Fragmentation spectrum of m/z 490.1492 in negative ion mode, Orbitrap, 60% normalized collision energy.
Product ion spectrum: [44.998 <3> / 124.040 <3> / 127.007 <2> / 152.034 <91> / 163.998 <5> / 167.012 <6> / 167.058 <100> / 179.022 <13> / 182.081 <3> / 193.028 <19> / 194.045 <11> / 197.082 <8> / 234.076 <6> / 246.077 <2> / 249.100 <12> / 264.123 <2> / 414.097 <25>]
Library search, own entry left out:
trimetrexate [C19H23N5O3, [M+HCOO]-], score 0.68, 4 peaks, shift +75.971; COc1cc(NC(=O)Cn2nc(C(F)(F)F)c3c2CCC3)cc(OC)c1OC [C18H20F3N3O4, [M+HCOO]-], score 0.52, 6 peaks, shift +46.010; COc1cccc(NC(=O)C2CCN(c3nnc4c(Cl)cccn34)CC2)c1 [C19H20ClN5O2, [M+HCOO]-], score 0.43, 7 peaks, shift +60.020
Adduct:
[M+HCOO]-
What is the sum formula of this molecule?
C21H24ClN5O4
Can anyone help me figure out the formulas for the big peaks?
414.097 C19H17ClN5O4-; 167.012 C6H4ClN4-
What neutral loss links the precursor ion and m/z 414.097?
C3H8O2
Translate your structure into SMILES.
C1CC(C(=O)Nc2cc(OC)c(OC)c(OC)c2)CN(c2nnc3ccc(Cl)cn23)C1
Which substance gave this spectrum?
1-{6-CHLORO-[1,2,4]TRIAZOLO[4,3-A]PYRIDIN-3-YL}-N-(3,4,5-TRIMETHOXYPHENYL)PIPERIDINE-3-CARBOXAMIDE
